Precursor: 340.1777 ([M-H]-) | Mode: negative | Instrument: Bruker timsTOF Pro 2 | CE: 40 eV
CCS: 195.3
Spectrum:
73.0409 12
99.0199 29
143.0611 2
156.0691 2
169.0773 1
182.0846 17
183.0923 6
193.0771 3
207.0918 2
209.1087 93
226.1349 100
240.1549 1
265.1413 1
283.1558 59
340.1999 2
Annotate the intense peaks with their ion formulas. 283.1558 C16H19N4O-; 226.1349 C14H16N3-; 209.1087 C14H13N2-; 183.0923 C12H11N2-; 182.0846 C12H10N2-; 99.0199 C3H3N2O2-; 73.0409 C2H5N2O-. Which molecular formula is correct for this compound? C18H23N5O2. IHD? 10. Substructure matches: amide; urea; benzene ring; piperidine; imidazole. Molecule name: 3-methyl-1-{2-oxo-2-[2-(4-phenyl-1H-imidazol-2-yl)piperidin-1-yl]ethyl}urea. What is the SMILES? c1ccc(-c2c[nH]c(C3CCCCN3C(=O)CNC(=O)NC)n2)cc1.
